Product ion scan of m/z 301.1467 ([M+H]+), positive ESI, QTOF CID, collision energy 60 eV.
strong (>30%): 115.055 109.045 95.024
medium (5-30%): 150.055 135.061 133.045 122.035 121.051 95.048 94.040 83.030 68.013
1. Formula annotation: C16H17FN4O
2. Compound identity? 4-amino-N-{[1-(4-fluorophenyl)cyclobutyl]methyl}pyrimidine-5-carboxamide
3. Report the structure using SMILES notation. Nc1ncncc1C(=O)NCC1(c2ccc(F)cc2)CCC1
